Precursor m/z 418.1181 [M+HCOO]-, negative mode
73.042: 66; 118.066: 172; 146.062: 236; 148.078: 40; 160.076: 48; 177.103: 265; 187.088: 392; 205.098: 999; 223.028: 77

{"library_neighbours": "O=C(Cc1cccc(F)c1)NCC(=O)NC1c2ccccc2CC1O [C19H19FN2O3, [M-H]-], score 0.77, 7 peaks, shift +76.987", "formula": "C19H20ClN3O3", "smiles": "O=C(CNC(=O)NCc1ccc(Cl)cc1)NC1c2ccccc2CC1O", "name": "2-({[(4-chlorophenyl)methyl]carbamoyl}amino)-N-(2-hydroxy-2,3-dihydro-1H-inden-1-yl)acetamide", "instrument": "Bruker timsTOF Pro 2", "collision_energy": "40 eV", "ccs": "192.8"}
